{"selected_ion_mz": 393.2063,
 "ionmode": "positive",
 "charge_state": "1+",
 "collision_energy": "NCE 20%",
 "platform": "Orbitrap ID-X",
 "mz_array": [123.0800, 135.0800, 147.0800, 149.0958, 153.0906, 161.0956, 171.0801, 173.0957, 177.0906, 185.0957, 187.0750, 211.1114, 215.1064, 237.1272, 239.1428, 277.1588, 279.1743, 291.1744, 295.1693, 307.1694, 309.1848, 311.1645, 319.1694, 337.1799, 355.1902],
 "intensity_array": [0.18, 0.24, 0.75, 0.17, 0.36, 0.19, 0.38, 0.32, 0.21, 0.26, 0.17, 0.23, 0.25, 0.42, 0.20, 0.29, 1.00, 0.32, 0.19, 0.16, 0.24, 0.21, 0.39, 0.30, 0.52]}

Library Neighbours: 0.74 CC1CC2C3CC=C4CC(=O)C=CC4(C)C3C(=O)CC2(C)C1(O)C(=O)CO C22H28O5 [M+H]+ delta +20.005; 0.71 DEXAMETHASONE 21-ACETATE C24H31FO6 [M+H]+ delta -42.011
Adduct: [M+H]+
Neutral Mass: 392.1999
Candidate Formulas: C17H29F5O4 (+1.1 ppm), C16H22F2N10 (-1.7 ppm), C22H29FO5 (-2.2 ppm), C17H32N2O6S (+2.3 ppm), C13H31F2N4O5P (-2.5 ppm); 39 CHNOPSFCl formulas within 5 ppm
Formula: C22H29FO5
Fragments: 355.1902 C22H27O4+, 279.1743 C20H23O+, 147.0800 C10H11O+
Class: Hydroxysteroids
Smiles: CC1CC2C3CCC4=CC(=O)C=CC4(C)C3(F)C(O)CC2(C)C1(O)C(=O)CO
